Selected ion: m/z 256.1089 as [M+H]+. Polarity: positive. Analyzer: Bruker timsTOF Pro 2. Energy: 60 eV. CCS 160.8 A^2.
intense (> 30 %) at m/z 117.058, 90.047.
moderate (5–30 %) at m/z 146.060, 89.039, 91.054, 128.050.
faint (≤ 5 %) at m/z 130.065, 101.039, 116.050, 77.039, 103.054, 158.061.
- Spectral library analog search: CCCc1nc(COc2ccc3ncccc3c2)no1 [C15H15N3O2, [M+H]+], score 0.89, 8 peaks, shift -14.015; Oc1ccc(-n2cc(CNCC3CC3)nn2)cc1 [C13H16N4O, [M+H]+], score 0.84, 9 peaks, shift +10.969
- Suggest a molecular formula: C14H13N3O2
- Precursor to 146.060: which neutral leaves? C5H6N2O
- Class-specific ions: 77.039 = phenyl
- Give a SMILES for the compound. CCc1nnc(COc2cnc3ccccc3c2)o1
- Structure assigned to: 3-[(5-ethyl-1,3,4-oxadiazol-2-yl)methoxy]quinoline
